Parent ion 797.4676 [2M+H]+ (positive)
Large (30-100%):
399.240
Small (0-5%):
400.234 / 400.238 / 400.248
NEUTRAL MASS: 398.2318
FORMULA: C22H30N4O3
FRAGMENTS: 399.240 C22H31N4O3+
INSTRUMENT: Bruker timsTOF Pro 2
COLLISION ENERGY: 20 eV
CCS: 270.3
